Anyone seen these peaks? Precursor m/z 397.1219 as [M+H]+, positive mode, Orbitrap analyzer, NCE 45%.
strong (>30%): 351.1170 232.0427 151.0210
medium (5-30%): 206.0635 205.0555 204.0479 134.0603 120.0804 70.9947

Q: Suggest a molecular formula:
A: C21H20N2O4S
Q: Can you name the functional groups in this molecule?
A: carboxylic acid; amide; methoxy; benzene ring; thiazole
Q: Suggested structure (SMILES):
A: c1(OC)cccc(-c2nc(C)c(C(=O)NC(Cc3ccccc3)C(=O)O)s2)c1
Q: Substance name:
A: EiM08-12838
